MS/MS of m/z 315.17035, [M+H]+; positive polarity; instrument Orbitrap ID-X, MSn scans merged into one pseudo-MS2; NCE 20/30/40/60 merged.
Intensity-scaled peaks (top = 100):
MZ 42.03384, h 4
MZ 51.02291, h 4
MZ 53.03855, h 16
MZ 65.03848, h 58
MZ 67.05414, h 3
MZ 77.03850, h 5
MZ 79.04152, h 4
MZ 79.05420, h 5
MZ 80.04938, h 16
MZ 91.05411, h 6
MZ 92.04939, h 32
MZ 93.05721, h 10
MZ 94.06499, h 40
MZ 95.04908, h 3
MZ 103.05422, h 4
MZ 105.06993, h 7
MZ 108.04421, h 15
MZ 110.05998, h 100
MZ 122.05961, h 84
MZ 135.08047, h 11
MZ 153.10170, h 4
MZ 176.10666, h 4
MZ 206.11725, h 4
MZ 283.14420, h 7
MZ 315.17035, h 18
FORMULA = C18H22N2O3
SMILES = COc1cccc(CCC(=O)N(C)Cc2cccnc2OC)c1
NAME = 3-(3-METHOXYPHENYL)-N-[(2-METHOXYPYRIDIN-3-YL)METHYL]-N-METHYLPROPANAMIDE
